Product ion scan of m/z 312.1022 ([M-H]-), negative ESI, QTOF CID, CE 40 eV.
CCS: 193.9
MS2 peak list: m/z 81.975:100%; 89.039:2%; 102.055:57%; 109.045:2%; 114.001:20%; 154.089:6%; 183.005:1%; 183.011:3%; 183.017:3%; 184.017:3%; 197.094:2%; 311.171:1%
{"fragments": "114.001 C4H4NOS-; 102.055 C4H8NO2-; 81.975 C3NS-", "formula": "C13H19N3O4S", "rdbe": "6", "smiles": "CCN(CC(=O)O)C1CC(NC(=O)c2cc(OC)ns2)C1"}
